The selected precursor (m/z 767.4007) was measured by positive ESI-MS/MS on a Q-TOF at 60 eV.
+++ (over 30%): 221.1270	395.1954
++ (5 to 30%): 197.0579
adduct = [2M+Na]+
neutral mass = 372.2049
formula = C21H28N2O4
fragments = 221.1270 C10H18N2NaO2+; 197.0579 C11H10NaO2+
smiles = O=C(C1CCCN(C(=O)c2cc3c(cc2O)CCCC3)C1)N1CCOCC1
